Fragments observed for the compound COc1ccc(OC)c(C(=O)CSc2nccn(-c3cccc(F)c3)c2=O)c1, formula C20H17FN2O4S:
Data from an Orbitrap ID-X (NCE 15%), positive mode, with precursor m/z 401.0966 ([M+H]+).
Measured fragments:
mz,intensity,formula
58.065,83,
165.055,999,C9H9O3+
263.029,22,C12H8FN2O2S+
266.118,66,
401.096,120,C20H18FN2O4S+
